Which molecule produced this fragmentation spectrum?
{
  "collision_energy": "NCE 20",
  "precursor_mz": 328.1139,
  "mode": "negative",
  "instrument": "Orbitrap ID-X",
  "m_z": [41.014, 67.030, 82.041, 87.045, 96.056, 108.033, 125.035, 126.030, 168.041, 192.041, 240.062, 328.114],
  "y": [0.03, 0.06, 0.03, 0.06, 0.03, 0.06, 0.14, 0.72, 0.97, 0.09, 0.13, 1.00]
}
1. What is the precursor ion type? [M-H]-
2. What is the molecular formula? C13H19N3O7
3. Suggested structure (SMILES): CC(C)C(=O)OCC1OC(n2ccc(NO)nc2=O)C(O)C1O
